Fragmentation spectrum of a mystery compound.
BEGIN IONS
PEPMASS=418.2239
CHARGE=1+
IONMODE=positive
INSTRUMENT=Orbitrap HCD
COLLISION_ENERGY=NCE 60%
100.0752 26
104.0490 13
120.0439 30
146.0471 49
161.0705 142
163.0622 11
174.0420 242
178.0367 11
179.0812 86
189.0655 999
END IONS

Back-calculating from [M+H]+, 418.2239 - 1.0073 yields a neutral mass of 417.2166 Da.
5 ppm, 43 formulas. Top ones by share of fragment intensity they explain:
C24H27N5O2 +0.4 ppm, 100%
C21H28FN5O3 -2.4 ppm, 100%
C22H32N3O3P -3.6 ppm, 100%
Result: C24H27N5O2 (+0.4 ppm, RDBE 14). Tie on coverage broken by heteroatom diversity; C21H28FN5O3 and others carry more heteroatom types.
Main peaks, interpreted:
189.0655 C10H9N2O2+, loss of C14H19N3
161.0705 C9H9N2O+, loss of C15H19N3O
Record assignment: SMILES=COc1c2ccc(C(=O)N3CC(n4c(C(C)(C)C)nc5ccccc54)C3)cc2nn1C; formula=C24H27N5O2
